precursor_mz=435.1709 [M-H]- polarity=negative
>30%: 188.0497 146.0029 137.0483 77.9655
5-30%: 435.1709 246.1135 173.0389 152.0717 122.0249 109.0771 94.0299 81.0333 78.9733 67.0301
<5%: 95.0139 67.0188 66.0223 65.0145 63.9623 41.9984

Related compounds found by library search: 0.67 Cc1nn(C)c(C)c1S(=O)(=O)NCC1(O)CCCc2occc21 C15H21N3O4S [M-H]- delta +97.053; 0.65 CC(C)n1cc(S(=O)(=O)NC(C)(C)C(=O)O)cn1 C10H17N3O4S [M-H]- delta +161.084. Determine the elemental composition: C20H28N4O5S. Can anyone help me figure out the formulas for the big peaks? 188.0497 C6H10N3O2S-, 146.0029 C3H4N3O2S-, 137.0483 C7H7NO2-, 109.0771 C6H9N2-, 77.9655 NO2S-. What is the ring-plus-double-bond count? 9. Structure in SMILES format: COc1cc(NC(=O)C2CCN(S(=O)(=O)c3cn(C(C)C)cn3)CC2)cc(OC)c1. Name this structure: N-(3,5-DIMETHOXYPHENYL)-1-{[1-(PROPAN-2-YL)-1H-IMIDAZOL-4-YL]SULFONYL}PIPERIDINE-4-CARBOXAMIDE. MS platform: Orbitrap ID-X, MSn scans merged into one pseudo-MS2. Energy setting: stepped or merged NCE 20/40/45/60.
